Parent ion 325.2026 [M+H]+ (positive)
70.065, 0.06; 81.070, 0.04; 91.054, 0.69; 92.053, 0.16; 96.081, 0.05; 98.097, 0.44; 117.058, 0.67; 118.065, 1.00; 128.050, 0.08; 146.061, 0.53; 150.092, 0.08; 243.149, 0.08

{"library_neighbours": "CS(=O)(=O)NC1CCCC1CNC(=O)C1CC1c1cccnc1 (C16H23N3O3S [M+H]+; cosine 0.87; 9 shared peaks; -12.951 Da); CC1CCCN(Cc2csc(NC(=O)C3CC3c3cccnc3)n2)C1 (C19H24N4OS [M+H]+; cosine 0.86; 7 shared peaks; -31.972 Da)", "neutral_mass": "324.1950", "candidate_formulas": "C11H26ClFN8 (+0.1 ppm), C19H24N4O (+1.0 ppm), C18H28O5 (+5.1 ppm); 25 CHNOPSFCl formulas within 10 ppm", "formula": "C19H24N4O", "fragments": "146.061 C9H8NO+, 118.065 C8H8N+, 117.058 C8H7N+, 98.097 C6H12N+, 91.054 C7H7+", "smiles": "c1cncc(C2CC2C(=O)N2CCCCC2Cn2cc(C)cn2)c1", "name": "3-(2-{2-[(4-methyl-1H-pyrazol-1-yl)methyl]piperidine-1-carbonyl}cyclopropyl)pyridine", "instrument": "Bruker timsTOF Pro 2", "collision_energy": "60 eV", "ccs": "184.1"}
